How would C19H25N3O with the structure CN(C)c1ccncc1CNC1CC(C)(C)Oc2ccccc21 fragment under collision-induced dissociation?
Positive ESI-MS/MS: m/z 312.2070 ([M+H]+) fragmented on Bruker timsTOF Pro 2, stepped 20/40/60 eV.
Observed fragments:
strong (>30%): 123.092 137.108 161.097 312.208
medium (5-30%): 107.061 135.092 152.119
